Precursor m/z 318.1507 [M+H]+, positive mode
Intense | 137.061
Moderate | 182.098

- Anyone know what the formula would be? C18H20FNO3
- What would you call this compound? 4-{[2-(3-fluorophenyl)morpholin-4-yl]methyl}-2-methoxyphenol
- Can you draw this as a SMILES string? COc1cc(CN2CCOC(c3cccc(F)c3)C2)ccc1O
- Which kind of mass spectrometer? Bruker timsTOF Pro 2
- CE: 20 eV
- Collision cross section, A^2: 179.2
